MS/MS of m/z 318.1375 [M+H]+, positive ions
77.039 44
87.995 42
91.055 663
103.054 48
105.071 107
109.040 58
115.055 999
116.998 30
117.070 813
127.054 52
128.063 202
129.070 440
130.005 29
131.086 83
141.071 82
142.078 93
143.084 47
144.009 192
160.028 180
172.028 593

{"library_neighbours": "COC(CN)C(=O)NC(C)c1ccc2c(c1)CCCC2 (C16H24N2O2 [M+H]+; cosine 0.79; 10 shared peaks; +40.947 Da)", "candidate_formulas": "C17H20ClN3O (+2.3 ppm), C12H25F2NO2S2 (+2.4 ppm), C16H25Cl2NO (-3.5 ppm); 42 CHNOPSFCl formulas within 10 ppm", "formula": "C17H20ClN3O", "precursor_ion": "C17H21ClN3O+", "groups": "benzene ring; aryl chloride", "smiles": "c1(=O)c(Cl)c(N2CCc3ccccc3C(C)(C)C2)cnn1C", "name": "4-chloro-5-(1,1-dimethyl-2,3,4,5-tetrahydro-1H-3-benzazepin-3-yl)-2-methyl-2,3-dihydropyridazin-3-one", "instrument": "Bruker timsTOF Pro 2", "collision_energy": "60 eV", "ccs": "169.6"}
